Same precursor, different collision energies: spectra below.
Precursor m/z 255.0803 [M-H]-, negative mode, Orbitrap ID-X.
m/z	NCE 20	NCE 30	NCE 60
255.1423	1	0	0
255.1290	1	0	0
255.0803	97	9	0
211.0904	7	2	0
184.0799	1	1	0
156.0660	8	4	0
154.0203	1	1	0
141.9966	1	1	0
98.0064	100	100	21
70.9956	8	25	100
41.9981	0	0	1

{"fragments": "98.0064 C4H4NS-", "formula": "C11H16N2O3S", "smiles": "Cc1ncsc1C(=O)NC(C(=O)O)C(C)(C)C"}
